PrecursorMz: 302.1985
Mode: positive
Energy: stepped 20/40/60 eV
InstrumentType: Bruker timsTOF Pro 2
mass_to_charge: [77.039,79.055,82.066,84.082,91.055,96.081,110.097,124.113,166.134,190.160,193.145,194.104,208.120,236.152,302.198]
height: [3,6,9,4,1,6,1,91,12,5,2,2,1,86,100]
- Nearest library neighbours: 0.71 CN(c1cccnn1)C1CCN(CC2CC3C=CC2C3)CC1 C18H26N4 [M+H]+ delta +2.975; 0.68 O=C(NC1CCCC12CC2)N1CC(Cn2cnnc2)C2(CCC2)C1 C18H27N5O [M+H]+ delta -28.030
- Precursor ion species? [M+H]+
- Which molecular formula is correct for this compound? C16H23N5O
- Present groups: amide; tertiary amine; piperidine
- Identify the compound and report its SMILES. NC(=O)c1ncn(C2CCCN(CC3CC4C=CC3C4)C2)n1
